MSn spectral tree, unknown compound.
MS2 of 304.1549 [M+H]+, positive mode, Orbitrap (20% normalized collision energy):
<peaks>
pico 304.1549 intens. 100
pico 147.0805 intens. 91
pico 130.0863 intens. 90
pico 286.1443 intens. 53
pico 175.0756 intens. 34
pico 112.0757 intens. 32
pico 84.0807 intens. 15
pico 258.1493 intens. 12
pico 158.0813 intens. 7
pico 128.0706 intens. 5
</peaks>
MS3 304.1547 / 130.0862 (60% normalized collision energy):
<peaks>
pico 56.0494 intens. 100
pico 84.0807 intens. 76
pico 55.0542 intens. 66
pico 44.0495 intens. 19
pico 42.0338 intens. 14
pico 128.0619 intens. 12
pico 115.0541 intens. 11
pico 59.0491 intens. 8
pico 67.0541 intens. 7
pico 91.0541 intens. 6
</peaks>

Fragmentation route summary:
C17H22NO4+, minus C11H10O2 gives C6H12NO2+
Question: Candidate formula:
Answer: C17H21NO4
Question: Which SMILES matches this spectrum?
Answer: Cc1cc2c(cc1C)OC(C(=O)N1CCCC(C(=O)O)C1)C2
